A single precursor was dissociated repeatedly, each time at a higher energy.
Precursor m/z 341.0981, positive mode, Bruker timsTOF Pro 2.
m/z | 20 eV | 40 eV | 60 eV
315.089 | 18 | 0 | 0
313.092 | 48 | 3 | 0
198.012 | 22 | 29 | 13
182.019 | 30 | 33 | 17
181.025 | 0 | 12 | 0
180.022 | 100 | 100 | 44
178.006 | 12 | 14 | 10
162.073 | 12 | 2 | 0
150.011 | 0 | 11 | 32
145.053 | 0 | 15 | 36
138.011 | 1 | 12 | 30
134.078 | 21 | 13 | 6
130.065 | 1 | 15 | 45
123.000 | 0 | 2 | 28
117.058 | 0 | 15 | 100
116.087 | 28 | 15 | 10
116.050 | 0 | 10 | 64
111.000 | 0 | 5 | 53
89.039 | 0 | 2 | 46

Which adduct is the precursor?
[M+H]+
Formula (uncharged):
C15H15ClF2N4O
Structure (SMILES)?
O=C(c1cn(-c2ccccc2Cl)nn1)N1CCCCC1C(F)F
Which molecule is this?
1-[1-(2-chlorophenyl)-1H-1,2,3-triazole-4-carbonyl]-2-(difluoromethyl)piperidine
